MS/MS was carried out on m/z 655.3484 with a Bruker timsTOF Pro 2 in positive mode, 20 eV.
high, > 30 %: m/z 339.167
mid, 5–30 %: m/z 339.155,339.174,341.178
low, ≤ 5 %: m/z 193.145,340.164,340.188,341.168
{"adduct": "[2M+Na]+", "formula": "C18H24N2O3", "fragments": "339.167 C18H24N2NaO3+"}
